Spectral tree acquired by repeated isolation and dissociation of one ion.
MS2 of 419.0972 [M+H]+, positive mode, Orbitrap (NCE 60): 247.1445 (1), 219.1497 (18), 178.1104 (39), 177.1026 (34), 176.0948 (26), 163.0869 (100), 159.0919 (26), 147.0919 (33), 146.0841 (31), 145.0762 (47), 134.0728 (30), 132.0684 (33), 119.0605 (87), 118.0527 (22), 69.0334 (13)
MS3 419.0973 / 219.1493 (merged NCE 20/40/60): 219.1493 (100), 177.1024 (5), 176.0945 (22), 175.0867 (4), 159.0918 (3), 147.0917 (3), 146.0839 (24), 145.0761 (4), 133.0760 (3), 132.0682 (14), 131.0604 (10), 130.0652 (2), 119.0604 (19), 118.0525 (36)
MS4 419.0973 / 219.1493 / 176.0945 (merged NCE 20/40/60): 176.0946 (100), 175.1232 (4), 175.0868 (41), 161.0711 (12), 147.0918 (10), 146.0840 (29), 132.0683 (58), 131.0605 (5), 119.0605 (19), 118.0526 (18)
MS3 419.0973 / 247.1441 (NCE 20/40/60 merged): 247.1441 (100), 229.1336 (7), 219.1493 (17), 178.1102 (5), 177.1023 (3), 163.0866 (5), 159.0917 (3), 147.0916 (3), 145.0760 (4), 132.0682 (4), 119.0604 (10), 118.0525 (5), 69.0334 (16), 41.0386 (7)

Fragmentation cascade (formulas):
C20H24BrN2O3+, minus C7H5BrO2 gives C13H19N2O+, minus C3H7 gives C10H12N2O+
C20H24BrN2O3+, minus C6H5BrO gives C14H19N2O2+
Formula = C20H23BrN2O3
Smiles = CC(C)(Oc1ccc(Br)cc1)C(=O)Nc1ccccc1N1CCOCC1
